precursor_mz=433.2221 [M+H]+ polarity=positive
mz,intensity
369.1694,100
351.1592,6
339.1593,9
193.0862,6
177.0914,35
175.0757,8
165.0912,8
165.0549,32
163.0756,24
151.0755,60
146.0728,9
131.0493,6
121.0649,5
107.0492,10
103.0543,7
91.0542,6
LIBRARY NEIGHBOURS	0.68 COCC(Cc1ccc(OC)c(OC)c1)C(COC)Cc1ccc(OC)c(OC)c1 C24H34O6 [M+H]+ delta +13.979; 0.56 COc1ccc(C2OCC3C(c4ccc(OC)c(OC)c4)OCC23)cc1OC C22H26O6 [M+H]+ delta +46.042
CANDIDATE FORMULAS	C24H32O7 (0.0 ppm), C19H39Cl2FN2OS (+0.9 ppm), C15H26F2N10O3 (-2.1 ppm), C17H35ClF2N4O2S (+2.5 ppm); 63 CHNOPSFCl formulas within 5 ppm
FORMULA	C24H32O7
FRAGMENTS	369.1694 C22H25O5+, 177.0914 C11H13O2+, 165.0549 C9H9O3+, 163.0756 C10H11O2+, 151.0755 C9H11O2+
DIAGNOSTIC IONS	107.0492 = hydroxybenzyl
CLASS	Lignans, neolignans and related compounds / Dibenzylbutane lignans
SMILES	COCC(Cc1ccc(OC)c(OC)c1)C(COC)Cc1cc(OC)c2c(c1)OCO2
NAME	Niranthin
INSTRUMENT	Orbitrap ID-X
COLLISION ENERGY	stepped or merged NCE 15/20/60
